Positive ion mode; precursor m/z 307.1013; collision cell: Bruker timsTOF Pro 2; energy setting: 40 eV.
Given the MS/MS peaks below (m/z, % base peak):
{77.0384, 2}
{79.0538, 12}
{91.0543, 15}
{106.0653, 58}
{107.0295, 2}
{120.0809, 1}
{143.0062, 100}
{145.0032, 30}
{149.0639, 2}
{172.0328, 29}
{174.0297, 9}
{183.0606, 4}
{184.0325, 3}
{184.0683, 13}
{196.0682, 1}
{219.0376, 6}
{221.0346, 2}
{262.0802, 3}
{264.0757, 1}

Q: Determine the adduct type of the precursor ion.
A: [M+H]+
Q: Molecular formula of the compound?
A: C16H16ClFN2O
Q: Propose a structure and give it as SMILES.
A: c1ccccc1C(N)C(=O)N(C)Cc1ccc(Cl)c(F)c1
